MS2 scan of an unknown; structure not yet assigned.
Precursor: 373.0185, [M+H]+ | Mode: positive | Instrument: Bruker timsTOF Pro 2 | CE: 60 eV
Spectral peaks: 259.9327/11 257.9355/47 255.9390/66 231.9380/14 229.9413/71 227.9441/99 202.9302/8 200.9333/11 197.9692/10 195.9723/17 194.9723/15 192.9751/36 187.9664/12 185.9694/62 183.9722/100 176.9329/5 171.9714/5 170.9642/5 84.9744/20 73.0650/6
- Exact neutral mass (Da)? 372.0102
- Parent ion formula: C15H15Cl2N2O3S+
- What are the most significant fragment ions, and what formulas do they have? 255.9390 C10H4Cl2NOS+, 227.9441 C9H4Cl2NS+, 192.9751 C9H4ClNS+, 73.0650 C4H9O+
- What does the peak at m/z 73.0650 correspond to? C4H9O+
- For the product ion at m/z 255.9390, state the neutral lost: C5H11NO2
- Which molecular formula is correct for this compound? C15H14Cl2N2O3S
- Unsaturation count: 9
- Which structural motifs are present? ester, amide, methoxy, benzene ring, thiazole, aryl chloride
- Which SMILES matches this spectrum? COC(=O)C(C)(C)NC(=O)c1csc(-c2ccc(Cl)cc2Cl)n1
